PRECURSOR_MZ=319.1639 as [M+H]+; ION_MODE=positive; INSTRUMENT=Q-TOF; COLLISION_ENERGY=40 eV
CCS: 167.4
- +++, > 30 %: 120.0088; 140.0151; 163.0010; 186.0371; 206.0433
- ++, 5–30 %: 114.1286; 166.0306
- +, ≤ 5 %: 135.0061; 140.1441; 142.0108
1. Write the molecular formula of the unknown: C15H21F3N2O2
2. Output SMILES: CCC1CCCCN1CCNC(=O)c1ccoc1C(F)(F)F
3. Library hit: N-[2-(2-ethylpiperidin-1-yl)ethyl]-2-(trifluoromethyl)furan-3-carboxamide
